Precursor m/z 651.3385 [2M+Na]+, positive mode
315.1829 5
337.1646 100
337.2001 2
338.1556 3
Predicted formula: C17H22N4O2. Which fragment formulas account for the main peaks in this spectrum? 337.1646 C17H22N4NaO2+. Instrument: Bruker timsTOF Pro 2. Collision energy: stepped 20/40/60 eV. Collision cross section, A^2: 240.4.
